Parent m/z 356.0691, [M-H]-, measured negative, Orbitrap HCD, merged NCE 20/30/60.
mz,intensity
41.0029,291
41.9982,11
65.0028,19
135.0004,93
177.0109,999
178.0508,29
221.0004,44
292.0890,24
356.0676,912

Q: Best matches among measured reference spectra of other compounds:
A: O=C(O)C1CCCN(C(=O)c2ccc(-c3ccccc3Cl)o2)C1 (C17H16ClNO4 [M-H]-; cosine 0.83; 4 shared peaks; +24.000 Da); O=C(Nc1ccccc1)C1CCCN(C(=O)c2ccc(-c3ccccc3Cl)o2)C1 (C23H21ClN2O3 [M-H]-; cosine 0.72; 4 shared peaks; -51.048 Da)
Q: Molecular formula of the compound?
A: C19H16ClNO4
Q: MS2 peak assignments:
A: 177.0109 C10H6ClO-
Q: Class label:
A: Benzenoids > Benzene and substituted derivatives > Anilides
Q: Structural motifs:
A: amide, methoxy, benzene ring, furan, aryl chloride
Q: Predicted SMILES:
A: COc1cc(NC(=O)c2ccc(-c3ccc(Cl)cc3)o2)cc(OC)c1
